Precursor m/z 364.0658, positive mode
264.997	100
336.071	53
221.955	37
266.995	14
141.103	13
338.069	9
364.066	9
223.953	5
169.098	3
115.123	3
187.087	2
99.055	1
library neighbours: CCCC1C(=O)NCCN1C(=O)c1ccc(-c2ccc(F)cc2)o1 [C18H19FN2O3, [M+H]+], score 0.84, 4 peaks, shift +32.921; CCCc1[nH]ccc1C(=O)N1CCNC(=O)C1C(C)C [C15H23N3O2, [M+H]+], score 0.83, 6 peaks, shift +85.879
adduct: [M+H]+
formula: C16H18BrN3O2
fragments: 336.071 C15H19BrN3O+, 264.997 C11H10BrN2O+, 221.955 C9H5BrNO+, 169.098 C8H13N2O2+, 141.103 C7H13N2O+
neutral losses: CO (carbon monoxide) to 336.071
groups: amide; lactam; benzene ring; indole; piperazine; aryl bromide
smiles: CCCC1C(=O)NCCN1C(=O)c1[nH]c2ccccc2c1Br
name: 4-(3-bromo-1H-indole-2-carbonyl)-3-propylpiperazin-2-one
instrument: Bruker timsTOF Pro 2
collision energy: 20 eV
ccs: 174.1
